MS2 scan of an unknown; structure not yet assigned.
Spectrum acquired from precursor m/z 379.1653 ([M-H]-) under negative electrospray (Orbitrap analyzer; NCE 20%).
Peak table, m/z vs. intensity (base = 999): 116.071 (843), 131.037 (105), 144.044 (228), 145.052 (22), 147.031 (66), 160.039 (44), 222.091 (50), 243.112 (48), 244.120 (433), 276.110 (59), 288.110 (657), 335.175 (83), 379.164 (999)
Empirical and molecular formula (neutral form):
C22H24N2O4
SMILES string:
c1cccc(COc2ccc3c(ccn3CC(=O)NC(C(=O)O)C(C)C)c2)c1
